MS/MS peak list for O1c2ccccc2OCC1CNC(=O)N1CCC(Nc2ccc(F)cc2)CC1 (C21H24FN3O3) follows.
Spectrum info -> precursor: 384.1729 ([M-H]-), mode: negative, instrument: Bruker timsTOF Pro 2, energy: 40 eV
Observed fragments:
strong (>30%): 193.1152 136.0570 110.0417 109.0300
medium (5-30%): 191.0973 108.0220
weak (<5%): 135.0465
Ion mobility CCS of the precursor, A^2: 202.3
